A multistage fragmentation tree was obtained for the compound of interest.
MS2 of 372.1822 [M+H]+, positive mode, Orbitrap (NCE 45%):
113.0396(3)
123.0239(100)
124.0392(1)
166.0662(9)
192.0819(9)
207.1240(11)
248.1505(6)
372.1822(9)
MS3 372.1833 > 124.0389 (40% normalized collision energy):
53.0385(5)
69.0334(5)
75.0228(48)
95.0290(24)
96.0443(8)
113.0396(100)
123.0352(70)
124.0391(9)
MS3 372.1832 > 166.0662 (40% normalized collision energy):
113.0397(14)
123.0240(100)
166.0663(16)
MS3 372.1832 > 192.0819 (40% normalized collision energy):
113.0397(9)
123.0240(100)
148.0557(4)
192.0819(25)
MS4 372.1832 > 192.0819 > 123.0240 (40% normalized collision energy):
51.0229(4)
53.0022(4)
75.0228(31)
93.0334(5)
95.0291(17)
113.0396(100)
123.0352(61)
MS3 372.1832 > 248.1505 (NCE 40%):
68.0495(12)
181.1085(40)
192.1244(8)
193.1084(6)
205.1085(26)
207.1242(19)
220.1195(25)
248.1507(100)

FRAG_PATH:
C19H23FN5O2+ -(C10H14N4O)-> C9H9FNO+
C19H23FN5O2+ -(C8H12N4O)-> C11H11FNO+ -(C4H7N)-> C7H4FO+
C19H23FN5O2+ -(C7H5FO)-> C12H18N5O+
Formula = C19H22FN5O2
Smiles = O=C(c1cccc(F)c1)N1CCN(c2cc(N3CCOCC3)ncn2)CC1
